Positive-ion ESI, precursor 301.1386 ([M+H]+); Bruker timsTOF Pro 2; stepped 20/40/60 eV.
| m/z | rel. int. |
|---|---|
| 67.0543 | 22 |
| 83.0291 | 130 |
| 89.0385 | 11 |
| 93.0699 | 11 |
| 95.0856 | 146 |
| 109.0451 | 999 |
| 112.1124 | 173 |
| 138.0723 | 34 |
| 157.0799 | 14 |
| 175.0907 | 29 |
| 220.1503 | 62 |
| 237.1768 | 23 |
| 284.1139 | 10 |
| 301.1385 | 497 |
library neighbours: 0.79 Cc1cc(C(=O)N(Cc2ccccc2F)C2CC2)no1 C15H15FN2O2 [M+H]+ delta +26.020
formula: C14H21FN2O2S
diagnostic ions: 109.0451 = fluorobenzyl
groups: primary amine; sulfonamide; benzene ring; aryl fluoride
smiles: NCC1CCCCC1NS(=O)(=O)Cc1cccc(F)c1
